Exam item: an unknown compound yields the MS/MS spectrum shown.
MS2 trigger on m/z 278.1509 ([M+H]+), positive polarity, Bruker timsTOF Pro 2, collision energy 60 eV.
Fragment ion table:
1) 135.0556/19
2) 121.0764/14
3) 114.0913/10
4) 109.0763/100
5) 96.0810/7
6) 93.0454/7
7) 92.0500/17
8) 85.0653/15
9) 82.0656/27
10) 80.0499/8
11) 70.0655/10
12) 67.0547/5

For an [M+H]+ ion, the uncharged species has mass 278.1509 - 1.0073 = 277.1436 Da.
Mass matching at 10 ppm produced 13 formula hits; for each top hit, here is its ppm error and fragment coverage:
C14H19N3O3 +3.5 ppm, 97%
C12H21F2N3S +4.3 ppm, 79%
C12H16FN7 -5.4 ppm, 79%
C8H20N7O2P +7.3 ppm, 92%
C9H17F2N7O -9.5 ppm, 89%
Formula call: C14H19N3O3 | +3.5 ppm | RDBE 7
Subformula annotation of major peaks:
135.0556 C7H7N2O+, loss of C7H13NO2
109.0763 C6H9N2+, loss of C8H11NO3
92.0500 C6H6N+, loss of C8H14N2O3
85.0653 C5H9O+, loss of C9H11N3O2
82.0656 C5H8N+, loss of C9H12N2O3
Verdict: Cc1ccc(NC(=O)CN2CCCCC(O)C2=O)cn1 (formula C14H19N3O3).
